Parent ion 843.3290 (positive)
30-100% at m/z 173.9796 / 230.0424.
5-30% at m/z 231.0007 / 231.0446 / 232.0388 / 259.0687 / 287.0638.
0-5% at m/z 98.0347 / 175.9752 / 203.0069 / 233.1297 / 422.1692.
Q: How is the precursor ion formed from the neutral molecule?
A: [2M+H]+
Q: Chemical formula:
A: C19H27N5O2S2
Q: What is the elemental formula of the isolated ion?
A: C38H55N10O4S4+
Q: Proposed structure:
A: Cc1cc(C)c(NC(=O)CNC(=O)CSc2nnc(NC(C)(C)C)s2)c(C)c1
Q: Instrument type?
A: Bruker timsTOF Pro 2
Q: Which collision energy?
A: 60 eV
Q: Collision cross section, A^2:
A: 277.4
